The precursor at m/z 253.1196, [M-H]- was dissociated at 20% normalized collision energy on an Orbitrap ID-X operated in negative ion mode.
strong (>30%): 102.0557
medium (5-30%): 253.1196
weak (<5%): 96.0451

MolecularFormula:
C12H18N2O4
Deduced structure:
Cc1noc(C)c1CCC(=O)N(C)C(C)C(=O)O
